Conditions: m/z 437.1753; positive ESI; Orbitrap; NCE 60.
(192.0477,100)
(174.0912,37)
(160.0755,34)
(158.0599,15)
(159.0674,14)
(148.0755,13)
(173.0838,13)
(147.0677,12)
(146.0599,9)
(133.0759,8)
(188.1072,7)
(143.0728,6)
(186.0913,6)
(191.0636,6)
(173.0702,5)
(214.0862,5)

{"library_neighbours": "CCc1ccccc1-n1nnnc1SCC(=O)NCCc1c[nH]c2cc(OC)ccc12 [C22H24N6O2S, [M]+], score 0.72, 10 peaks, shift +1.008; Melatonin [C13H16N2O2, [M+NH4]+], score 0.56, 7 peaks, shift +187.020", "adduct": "[M+H]+", "neutral_mass": "436.1681", "formula": "C22H24N6O2S", "precursor_ion": "C22H25N6O2S+", "fragments": "174.0912 C11H12NO+; 160.0755 C10H10NO+; 158.0599 C10H8NO+", "class": "Azoles / Tetrazoles", "smiles": "c1cc2c(CCNC(=O)C(C)Sc3nnnn3-c3cccc(C)c3)c[nH]c2cc1OC"}
